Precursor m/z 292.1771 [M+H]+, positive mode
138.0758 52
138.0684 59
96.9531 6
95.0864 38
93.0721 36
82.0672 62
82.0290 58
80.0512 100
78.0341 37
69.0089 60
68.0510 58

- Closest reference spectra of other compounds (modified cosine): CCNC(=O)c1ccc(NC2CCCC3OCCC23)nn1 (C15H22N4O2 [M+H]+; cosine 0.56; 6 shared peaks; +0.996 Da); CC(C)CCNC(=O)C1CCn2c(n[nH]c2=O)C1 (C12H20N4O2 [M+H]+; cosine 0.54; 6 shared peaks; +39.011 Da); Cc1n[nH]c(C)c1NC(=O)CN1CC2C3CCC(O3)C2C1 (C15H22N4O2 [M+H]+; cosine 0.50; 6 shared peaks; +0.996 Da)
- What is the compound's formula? C14H21N5O2
- Key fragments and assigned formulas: 80.0512 C5H6N+, 69.0089 C2HN2O+, 68.0510 C4H6N+
- Structure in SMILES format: CC1CC=CCC1NC(=O)NCc1n[nH]c(=O)n1C1CC1
- Which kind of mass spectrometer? Bruker timsTOF Pro 2
- Which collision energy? 60 eV
- CCS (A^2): 244.7
